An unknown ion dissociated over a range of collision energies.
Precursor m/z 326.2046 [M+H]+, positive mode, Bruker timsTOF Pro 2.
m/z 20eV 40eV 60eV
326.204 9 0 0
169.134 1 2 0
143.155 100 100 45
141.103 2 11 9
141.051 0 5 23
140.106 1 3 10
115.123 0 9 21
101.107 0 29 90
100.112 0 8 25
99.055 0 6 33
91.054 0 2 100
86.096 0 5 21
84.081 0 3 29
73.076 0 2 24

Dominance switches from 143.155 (C8H19N2+) to 91.054 (C7H7+) across the collision energy range.
Question: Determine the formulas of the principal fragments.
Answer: 143.155 C8H19N2+; 141.103 C7H13N2O+; 141.051 C8H7F2+; 115.123 C6H15N2+; 101.107 C5H13N2+; 100.112 C6H14N+; 99.055 C4H7N2O+; 91.054 C7H7+
Question: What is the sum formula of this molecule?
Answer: C17H25F2N3O
Question: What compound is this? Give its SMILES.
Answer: CC(C)N1CCCN(C(=O)NC(c2ccccc2)C(F)F)CC1
